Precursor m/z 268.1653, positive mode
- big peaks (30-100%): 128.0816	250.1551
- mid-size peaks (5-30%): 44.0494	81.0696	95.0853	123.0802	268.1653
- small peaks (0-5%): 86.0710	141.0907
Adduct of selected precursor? [M+H]+. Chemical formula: C13H21N3O3. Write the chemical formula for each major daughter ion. 250.1551 C13H20N3O2+, 128.0816 C5H10N3O+, 123.0802 C8H11O+, 95.0853 C7H11+, 86.0710 C3H8N3+, 81.0696 C6H9+, 44.0494 C2H6N+. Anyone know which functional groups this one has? amide; alcohol. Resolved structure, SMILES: Cc1nc(CN(C)C(=O)CC2CCCCC2O)no1. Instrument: Orbitrap ID-X. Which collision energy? NCE 20%.
